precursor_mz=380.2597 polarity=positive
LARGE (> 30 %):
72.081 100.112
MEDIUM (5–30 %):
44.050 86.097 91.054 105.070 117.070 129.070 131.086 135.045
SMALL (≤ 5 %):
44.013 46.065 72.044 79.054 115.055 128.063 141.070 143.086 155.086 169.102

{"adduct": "[M+H-2H2O]+", "candidate_formulas": "C26H33N5 (-0.1 ppm), C23H34FN5O (-2.9 ppm), C25H37NO4 (+3.1 ppm); 17 CHNOPSFCl formulas within 5 ppm", "formula": "C25H37NO4", "fragments": "135.045 C8H7O2+; 100.112 C6H14N+; 91.054 C7H7+; 72.081 C4H10N+; 44.050 C2H6N+", "instrument": "Orbitrap ID-X", "collision_energy": "60% (normalized)"}
